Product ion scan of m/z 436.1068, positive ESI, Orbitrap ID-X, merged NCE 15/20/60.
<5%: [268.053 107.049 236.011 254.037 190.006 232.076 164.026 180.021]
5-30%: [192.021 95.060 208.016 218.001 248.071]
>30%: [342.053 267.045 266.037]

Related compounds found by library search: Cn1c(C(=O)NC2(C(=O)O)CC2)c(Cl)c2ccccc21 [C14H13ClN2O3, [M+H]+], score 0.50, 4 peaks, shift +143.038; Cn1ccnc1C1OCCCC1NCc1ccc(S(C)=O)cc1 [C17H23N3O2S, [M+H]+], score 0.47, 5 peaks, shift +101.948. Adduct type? [M+H]+. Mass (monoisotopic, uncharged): 435.0986. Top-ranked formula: C23H18ClN3O4. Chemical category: Organoheterocyclic compounds > Quinolines and derivatives > Hydroxyquinolines. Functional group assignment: carboxylic acid; phenol; benzene ring; pyridine; aryl chloride. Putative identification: Mcl1-IN-1. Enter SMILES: O=C(O)COc1ccccc1C(Nc1ccccn1)c1cc(Cl)c2cccnc2c1O.
